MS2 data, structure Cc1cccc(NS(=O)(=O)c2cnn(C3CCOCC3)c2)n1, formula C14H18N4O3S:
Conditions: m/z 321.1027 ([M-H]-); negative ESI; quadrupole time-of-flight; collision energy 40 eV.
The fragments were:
strong (>30%): 91.031 145.064 151.088 321.104
medium (5-30%): 93.046 106.054 121.077 170.016 172.088 208.019 210.035 230.131 237.045
weak (<5%): 67.031 129.985 182.015
CCS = 178.5
